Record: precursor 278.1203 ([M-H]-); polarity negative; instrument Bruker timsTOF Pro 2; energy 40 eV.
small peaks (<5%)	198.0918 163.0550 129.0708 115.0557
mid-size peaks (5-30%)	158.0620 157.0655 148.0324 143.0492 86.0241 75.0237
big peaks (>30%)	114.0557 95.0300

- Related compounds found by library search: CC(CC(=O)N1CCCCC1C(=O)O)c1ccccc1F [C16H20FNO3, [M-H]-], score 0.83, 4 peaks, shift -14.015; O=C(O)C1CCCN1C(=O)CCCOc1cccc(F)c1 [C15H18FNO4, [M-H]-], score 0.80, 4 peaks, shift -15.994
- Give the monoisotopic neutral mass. 279.1271
- Possible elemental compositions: C15H18FNO3 (+1.8 ppm), C12H23Cl2N3 (+2.4 ppm), C10H18F5NO2 (+6.5 ppm), C8H21N7S2 (-8.6 ppm); 17 CHNOPSFCl formulas within 10 ppm
- What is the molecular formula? C15H18FNO3
- Translate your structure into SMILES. CC(CC(=O)N(CC(=O)O)C1CC1)c1ccccc1F
- Which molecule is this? 2-[N-cyclopropyl-3-(2-fluorophenyl)butanamido]acetic acid
